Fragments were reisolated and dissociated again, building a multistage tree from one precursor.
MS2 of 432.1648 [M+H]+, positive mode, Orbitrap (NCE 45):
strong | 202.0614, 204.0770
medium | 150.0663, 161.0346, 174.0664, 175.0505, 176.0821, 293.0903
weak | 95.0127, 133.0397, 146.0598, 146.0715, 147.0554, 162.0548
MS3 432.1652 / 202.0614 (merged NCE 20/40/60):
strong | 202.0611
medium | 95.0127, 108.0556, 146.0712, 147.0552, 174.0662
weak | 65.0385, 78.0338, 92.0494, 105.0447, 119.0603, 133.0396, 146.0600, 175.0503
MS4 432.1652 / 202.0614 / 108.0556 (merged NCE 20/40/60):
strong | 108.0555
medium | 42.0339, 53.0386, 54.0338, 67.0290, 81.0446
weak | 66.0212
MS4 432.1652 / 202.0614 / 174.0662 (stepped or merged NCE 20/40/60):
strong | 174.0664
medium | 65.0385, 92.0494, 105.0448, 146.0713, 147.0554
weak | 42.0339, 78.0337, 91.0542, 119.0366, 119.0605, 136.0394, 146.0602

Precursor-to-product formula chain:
C21H21F3N5O2+, minus C11H13F3N2 gives C10H8N3O2+, minus CO gives C9H8N3O+
1. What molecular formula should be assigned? C21H20F3N5O2
2. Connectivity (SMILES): Cn1cc(-n2cc(C(=O)N3CCN(c4cccc(C(F)(F)F)c4)CC3)ccc2=O)cn1
